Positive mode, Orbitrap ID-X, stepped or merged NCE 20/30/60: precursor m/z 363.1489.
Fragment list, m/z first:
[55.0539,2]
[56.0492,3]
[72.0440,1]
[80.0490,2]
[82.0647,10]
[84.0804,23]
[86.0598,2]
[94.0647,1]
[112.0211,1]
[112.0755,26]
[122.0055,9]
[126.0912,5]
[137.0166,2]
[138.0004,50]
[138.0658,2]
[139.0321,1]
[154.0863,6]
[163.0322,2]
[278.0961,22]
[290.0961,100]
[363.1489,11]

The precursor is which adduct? [M+H]+
Give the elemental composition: C17H22N4O3S
Molecular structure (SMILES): CCC(=O)NCc1ccc(-c2noc(C3CCN(C(C)=O)CC3)n2)s1
Name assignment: N-({5-[5-(1-ACETYLPIPERIDIN-4-YL)-1,2,4-OXADIAZOL-3-YL]THIOPHEN-2-YL}METHYL)PROPANAMIDE
